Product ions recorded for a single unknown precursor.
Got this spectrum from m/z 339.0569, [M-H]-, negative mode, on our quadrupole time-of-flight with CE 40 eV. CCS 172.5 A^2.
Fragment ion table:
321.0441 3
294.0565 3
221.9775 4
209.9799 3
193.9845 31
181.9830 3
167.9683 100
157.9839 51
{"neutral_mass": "340.0648", "precursor_ion": "C15H16ClN2O3S-", "neutral_losses": "H2O (water) to 321.0441", "formula": "C15H17ClN2O3S", "smiles": "CC1COCCN1C(=O)CC1Sc2ccc(Cl)cc2NC1=O"}
